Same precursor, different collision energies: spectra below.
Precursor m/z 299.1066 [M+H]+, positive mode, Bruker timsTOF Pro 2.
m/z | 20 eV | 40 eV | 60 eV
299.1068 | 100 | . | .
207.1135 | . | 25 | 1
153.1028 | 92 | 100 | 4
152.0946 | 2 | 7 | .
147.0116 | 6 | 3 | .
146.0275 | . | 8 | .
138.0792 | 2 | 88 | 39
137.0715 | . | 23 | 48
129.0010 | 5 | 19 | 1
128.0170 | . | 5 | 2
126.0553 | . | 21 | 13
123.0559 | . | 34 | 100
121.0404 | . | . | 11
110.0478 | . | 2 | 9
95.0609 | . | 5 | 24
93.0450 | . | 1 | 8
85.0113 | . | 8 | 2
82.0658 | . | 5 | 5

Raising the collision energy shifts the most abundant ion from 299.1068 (C13H19N2O4S+) to 123.0559 (C6H7N2O+).
{"formula": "C13H18N2O4S", "smiles": "CCN(C(=O)C1CCS(=O)(=O)C1)c1ccc(OC)nc1", "name": "N-ethyl-N-(6-methoxypyridin-3-yl)-1,1-dioxo-1lambda6-thiolane-3-carboxamide"}
